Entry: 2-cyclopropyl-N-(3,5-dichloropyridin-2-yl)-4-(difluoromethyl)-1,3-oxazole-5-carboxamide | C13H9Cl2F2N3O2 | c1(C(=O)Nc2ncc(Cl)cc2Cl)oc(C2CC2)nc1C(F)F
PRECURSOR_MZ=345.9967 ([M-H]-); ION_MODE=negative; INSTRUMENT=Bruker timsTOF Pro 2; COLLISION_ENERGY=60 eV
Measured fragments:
mz[65.998] = 10, mz[70.994] = 100, mz[89.998] = 24, mz[90.034] = 83, mz[110.005] = 15, mz[110.040] = 5, mz[112.020] = 22, mz[118.030] = 26, mz[136.020] = 30, mz[138.036] = 46
mz[138.045] = 7
Ion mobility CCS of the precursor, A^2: 176.2
